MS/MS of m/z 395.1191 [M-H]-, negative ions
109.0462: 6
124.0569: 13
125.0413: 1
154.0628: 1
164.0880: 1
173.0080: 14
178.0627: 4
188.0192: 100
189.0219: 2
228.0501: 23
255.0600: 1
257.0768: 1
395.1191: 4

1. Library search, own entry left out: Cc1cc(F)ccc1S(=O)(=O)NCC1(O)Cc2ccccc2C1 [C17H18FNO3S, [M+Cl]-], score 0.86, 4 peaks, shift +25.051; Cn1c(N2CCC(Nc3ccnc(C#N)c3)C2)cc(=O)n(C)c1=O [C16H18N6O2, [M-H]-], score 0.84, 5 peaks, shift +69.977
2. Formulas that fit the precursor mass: C13H26ClN6O2PS (-0.1 ppm), C17H21FN4O4S (-1.0 ppm), C16H29Cl2F3OS (-1.1 ppm), C13H17FN10O2S (+5.8 ppm), C19H25Cl2F3O (+7.4 ppm); 167 CHNOPSFCl formulas within 10 ppm
3. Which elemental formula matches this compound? C17H21FN4O4S
4. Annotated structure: Cc1ccc(F)cc1S(=O)(=O)NC1CCN(c2cc(=O)n(C)c(=O)n2C)C1
5. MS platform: Bruker timsTOF Pro 2
6. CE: 40 eV
7. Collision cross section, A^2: 190.1
